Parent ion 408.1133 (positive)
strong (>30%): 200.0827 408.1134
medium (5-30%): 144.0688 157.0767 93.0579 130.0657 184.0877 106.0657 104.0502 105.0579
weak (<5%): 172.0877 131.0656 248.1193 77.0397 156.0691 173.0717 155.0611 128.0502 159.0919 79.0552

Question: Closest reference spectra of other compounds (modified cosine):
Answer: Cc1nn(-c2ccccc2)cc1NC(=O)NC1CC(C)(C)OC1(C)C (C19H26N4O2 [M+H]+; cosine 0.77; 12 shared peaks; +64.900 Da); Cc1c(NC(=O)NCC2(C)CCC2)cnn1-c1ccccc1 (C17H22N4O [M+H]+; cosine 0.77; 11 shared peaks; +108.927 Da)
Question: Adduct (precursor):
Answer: [M+H]+
Question: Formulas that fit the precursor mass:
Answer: C19H25Cl2F2NS (+1.8 ppm), C17H24ClF2N3S2 (-2.0 ppm), C20H17N5O3S (+2.0 ppm), C15H18ClN9OS (+4.1 ppm), C10H23Cl2N7O6 (-6.5 ppm); 174 CHNOPSFCl formulas within 10 ppm
Question: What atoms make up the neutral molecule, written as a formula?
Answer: C20H17N5O3S
Question: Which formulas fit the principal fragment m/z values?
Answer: 200.0827 C11H10N3O+, 157.0767 C10H9N2+, 144.0688 C9H8N2+
Question: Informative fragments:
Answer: 77.0397 = phenyl
Question: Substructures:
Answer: aniline nitrogen, sulfonamide, benzene ring, pyrazole, pyrimidine
Question: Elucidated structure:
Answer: Cc1cc(Oc2ncccn2)ccc1NS(=O)(=O)c1cnn(-c2ccccc2)c1
Question: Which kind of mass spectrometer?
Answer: Bruker timsTOF Pro 2
Question: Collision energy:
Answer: stepped 20/40/60 eV
Question: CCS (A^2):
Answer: 187.3
